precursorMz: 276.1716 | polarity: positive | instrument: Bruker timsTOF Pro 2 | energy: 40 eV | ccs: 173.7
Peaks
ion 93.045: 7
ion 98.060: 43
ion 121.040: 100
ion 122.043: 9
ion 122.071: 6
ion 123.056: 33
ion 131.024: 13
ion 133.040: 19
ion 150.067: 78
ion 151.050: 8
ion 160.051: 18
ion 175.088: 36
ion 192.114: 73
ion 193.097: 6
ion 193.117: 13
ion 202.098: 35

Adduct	[M+H]+
Precursor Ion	C15H22N3O2+
Fragments	192.114 C10H14N3O+, 150.067 C7H8N3O+, 121.040 C6H5N2O+
Formula	C15H21N3O2
Groups	amide; pyridine
Smiles	CC1CN(C(=O)c2ccc(NC(=O)C(C)(C)C)nc2)C1
